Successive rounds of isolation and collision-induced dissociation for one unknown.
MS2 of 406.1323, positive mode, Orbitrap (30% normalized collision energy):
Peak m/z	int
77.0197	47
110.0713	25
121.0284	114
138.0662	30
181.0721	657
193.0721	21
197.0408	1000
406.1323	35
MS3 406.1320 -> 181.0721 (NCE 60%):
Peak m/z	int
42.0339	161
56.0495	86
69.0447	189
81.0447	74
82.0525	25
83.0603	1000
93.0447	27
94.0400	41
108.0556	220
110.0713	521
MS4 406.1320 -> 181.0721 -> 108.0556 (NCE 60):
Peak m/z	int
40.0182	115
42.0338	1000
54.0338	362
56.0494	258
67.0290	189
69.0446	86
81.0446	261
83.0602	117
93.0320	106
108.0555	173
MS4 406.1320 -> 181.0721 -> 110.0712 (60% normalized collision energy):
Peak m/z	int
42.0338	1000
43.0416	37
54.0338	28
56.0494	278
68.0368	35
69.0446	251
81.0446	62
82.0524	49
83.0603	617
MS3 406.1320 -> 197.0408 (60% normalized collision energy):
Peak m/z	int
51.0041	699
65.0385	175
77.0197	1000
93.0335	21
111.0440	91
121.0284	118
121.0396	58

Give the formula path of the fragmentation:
C18H18F2N5O4+ -(C11H9F2NO2)-> C7H9N4O2+ -(C2H3NO2)-> C5H6N3+
C18H18F2N5O4+ -(C11H9F2NO2)-> C7H9N4O2+ -(C2HNO2)-> C5H8N3+
C18H18F2N5O4+ -(C8H11N5O2)-> C10H7F2O2+
Q: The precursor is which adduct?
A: [M+H]+
Q: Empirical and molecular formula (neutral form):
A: C18H17F2N5O4
Q: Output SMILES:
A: Cn1ccnc1C1(CNC(=O)c2ccc(OC3CC3(F)F)cc2)NC(=O)NC1=O
